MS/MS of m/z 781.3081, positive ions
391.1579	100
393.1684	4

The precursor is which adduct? [2M+H]+
Formula: C19H20F2N4O3
What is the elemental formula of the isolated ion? C38H41F4N8O6+
Instrument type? Bruker timsTOF Pro 2
CE: 20 eV
CCS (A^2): 262.0
